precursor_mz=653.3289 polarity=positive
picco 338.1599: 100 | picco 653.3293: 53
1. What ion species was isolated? [2M+Na]+
2. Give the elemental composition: C16H21N5O2
3. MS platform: Bruker timsTOF Pro 2
4. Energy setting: 20 eV
5. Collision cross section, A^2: 261.4
